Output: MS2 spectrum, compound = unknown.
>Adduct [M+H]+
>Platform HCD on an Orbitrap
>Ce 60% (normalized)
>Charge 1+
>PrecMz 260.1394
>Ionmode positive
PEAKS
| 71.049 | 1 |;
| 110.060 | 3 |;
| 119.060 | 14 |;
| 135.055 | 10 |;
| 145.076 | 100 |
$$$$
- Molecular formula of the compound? C14H17N3O2
- 2D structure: n12cc(CNC(=O)C3CCOC3)nc1cccc2C
